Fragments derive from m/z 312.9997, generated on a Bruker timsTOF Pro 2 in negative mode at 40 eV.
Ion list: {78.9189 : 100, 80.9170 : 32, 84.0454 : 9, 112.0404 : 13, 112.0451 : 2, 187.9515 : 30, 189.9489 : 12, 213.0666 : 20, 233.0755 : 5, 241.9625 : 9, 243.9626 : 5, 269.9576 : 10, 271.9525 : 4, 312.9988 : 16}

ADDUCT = [M-H]-
FRAGMENTS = 213.0666 C12H9N2O2-; 187.9515 C6H4BrFN-; 78.9189 Br-
FORMULA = C12H12BrFN2O2
SMILES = CN1CC(C(=O)Nc2ccc(F)c(Br)c2)CC1=O
